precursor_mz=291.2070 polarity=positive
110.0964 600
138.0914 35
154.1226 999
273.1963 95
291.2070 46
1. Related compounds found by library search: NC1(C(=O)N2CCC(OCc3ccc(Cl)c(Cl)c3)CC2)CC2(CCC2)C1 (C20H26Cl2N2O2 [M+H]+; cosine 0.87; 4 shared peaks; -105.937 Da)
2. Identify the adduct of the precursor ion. [M+H]+
3. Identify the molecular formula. C17H26N2O2
4. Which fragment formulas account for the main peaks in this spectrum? 273.1963 C17H25N2O+, 154.1226 C9H16NO+, 110.0964 C7H12N+
5. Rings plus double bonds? 6
6. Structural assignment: CCc1ccc(O)c(NC(=O)CC(C)C2CCCNC2)c1
7. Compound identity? N-(5-ethyl-2-hydroxyphenyl)-3-(piperidin-3-yl)butanamide
8. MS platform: Orbitrap ID-X
9. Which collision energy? NCE 30
